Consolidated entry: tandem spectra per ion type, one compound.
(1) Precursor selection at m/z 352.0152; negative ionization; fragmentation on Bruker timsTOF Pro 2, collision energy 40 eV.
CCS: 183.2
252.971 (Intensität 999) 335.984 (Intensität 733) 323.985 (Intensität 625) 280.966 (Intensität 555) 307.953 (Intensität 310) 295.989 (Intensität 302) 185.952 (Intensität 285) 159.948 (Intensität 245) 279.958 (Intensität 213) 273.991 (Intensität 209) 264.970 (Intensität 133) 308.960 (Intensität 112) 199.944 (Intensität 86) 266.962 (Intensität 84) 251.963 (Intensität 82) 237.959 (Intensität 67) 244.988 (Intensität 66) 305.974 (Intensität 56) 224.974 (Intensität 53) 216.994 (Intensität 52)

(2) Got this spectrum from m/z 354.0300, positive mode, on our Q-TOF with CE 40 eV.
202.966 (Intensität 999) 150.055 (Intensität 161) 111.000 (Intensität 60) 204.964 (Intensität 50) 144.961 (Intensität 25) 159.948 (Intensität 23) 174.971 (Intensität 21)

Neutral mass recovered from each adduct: 353.0225 from 352.0152 as [M-H]-, 353.0227 from 354.0300 as [M+H]+.
{"formula": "C16H13Cl2NO4", "fragments": "from the [M-H]- precursor, 335.984 C15H8Cl2NO4-, 323.985 C14H8Cl2NO4-, 307.953 C13H4Cl2NO4-, 295.989 C13H8Cl2NO3-, 185.952 C7H2Cl2NO-", "smiles": "COc1c(Cl)cc(C(=O)Nc2ccc3c(c2)OCCO3)cc1Cl", "name": "3,5-dichloro-N-(2,3-dihydro-1,4-benzodioxin-6-yl)-4-methoxybenzamide"}
